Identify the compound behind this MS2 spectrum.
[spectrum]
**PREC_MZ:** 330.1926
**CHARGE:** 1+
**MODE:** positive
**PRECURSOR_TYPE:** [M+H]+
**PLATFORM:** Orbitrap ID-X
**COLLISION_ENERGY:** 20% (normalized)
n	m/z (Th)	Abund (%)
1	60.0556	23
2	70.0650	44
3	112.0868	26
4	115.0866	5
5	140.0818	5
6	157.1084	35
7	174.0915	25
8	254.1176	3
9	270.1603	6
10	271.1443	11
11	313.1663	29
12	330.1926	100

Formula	C17H23N5O2
Smiles	C(N)(N)=NCCCC(N)C(=O)Nc1cc(OC)c2ccccc2c1
Name	H-Arg-4MbetaNA
